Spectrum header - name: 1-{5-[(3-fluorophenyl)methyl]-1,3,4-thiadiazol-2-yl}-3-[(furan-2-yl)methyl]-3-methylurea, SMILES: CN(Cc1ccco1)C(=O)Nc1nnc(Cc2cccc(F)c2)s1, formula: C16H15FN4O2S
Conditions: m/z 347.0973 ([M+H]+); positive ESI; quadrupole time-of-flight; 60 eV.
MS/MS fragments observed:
| m/z | rel. int. |
|---|---|
| 81.0346 | 100 |
| 83.0301 | 3 |
| 83.9913 | 5 |
| 85.9706 | 20 |
| 109.0456 | 47 |
| 135.0492 | 2 |
| 139.9920 | 16 |
| 236.0292 | 6 |
CCS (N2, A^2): 180.4
